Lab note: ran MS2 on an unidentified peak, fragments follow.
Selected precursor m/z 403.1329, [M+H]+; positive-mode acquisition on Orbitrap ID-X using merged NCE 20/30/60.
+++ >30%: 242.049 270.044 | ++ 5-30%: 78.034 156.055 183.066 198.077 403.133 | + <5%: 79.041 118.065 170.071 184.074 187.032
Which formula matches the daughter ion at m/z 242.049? C11H8N5S+. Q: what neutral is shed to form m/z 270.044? C9H11N. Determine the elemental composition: C21H18N6OS. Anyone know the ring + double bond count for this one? 16. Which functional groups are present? amide; thioether; benzene ring; pyridine. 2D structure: O=C(CSc1nnc2ccc(-c3cccnc3)nn12)N1CCCc2ccccc21.
